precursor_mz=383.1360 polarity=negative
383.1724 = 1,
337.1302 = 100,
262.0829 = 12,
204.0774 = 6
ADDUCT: [M+HCOO]-
NEUTRAL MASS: 338.1379
FORMULA: C18H18N4O3
PRECURSOR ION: C19H19N4O5-
FRAGMENTS: 337.1302 C18H17N4O3-; 204.0774 C10H10N3O2-
NEUTRAL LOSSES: CH2O2 (formic acid from the adduct) to 337.1302
SMILES: CCc1nnc(-c2ccc(=O)n(CC(=O)Nc3ccc(C)cc3)c2)o1
NAME: 2-[5-(5-ETHYL-1,3,4-OXADIAZOL-2-YL)-2-OXO-1,2-DIHYDROPYRIDIN-1-YL]-N-(4-METHYLPHENYL)ACETAMIDE
INSTRUMENT: Orbitrap ID-X
COLLISION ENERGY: 15% (normalized)
